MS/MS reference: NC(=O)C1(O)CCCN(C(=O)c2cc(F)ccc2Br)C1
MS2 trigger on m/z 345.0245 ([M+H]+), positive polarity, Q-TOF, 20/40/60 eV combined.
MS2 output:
94.021:4[C6H3F+] 172.941:35[C6H3BrF+] 200.937:100[C7H3BrFO+] 300.003:31[C12H12BrFNO2+] 345.025:21[C13H15BrFN2O3+]
